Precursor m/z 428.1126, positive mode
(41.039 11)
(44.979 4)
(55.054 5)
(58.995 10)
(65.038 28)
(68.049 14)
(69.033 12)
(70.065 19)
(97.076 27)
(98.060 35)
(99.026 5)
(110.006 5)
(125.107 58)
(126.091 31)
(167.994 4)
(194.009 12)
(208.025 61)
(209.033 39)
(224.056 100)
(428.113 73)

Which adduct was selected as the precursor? [M+H]+
exact_mass_neutral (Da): 427.1058
Best-fit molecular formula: C18H25N3O3S3
Record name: 4-(4-tert-butyl-1,3-thiazol-2-yl)-N-[3-(2-oxopyrrolidin-1-yl)propyl]thiophene-2-sulfonamide
Structure, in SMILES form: CC(C)(C)c1csc(-c2csc(S(=O)(=O)NCCCN3CCCC3=O)c2)n1
Instrument: Orbitrap ID-X, MSn scans merged into one pseudo-MS2
Which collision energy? NCE 20/40/45/60 merged
